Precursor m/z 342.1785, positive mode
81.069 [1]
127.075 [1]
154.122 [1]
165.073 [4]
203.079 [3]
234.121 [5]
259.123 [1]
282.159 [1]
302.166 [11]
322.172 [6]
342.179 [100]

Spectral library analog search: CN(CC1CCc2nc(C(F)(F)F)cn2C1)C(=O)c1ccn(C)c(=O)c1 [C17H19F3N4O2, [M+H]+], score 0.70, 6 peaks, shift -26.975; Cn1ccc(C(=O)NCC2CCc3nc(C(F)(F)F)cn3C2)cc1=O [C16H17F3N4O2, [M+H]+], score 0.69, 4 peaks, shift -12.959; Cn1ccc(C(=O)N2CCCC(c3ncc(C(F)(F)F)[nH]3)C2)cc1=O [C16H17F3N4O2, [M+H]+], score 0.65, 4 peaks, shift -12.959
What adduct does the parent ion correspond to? [M+H]+
Monoisotopic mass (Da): 341.1715
Which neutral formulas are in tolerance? C17H22F3N3O (-0.8 ppm), C12H28N3O6P (-1.0 ppm), C12H28FN5OS2 (-2.1 ppm), C20H21F2N3 (+2.5 ppm), C12H25F2N5O2S (+4.5 ppm); 20 CHNOPSFCl formulas within 5 ppm
What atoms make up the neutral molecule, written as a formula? C17H22F3N3O
Peak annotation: 322.172 C17H22F2N3O+, 302.166 C17H21FN3O+, 234.121 C10H15F3N3+
What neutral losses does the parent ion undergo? FH (hydrogen fluoride) to 322.172
Structural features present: amide; imidazole; trifluoromethyl; alkyne
Which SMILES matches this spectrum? C(CCCC#C)C(=O)N(C)CC1CCc2nc(C(F)(F)F)cn2C1
Exam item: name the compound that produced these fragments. N-methyl-N-{[2-(trifluoromethyl)-5H,6H,7H,8H-imidazo[1,2-a]pyridin-6-yl]methyl}hept-6-ynamide
Which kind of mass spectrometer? Orbitrap ID-X
CE: NCE 20
